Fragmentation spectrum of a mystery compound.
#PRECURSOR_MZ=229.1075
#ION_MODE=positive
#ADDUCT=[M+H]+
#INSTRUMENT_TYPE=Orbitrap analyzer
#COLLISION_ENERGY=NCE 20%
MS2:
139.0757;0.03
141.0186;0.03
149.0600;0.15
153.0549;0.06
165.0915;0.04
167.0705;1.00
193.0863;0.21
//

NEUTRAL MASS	228.0998
FORMULA	C11H16O5
NP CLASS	Polyketides; Cyclic polyketides; 2-pyrone derivatives
SMILES	COc1cc(=O)oc(C(C)C(C)O)c1CO
NAME	(7S,8R)-(-)-Chlamydospordiol
MAIN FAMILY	Nectriaceae
